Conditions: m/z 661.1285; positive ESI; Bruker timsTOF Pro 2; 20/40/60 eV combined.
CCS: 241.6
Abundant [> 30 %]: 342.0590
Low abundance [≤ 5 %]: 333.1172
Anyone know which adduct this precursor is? [2M+Na]+
Deduce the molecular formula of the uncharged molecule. C13H15F2NO4S
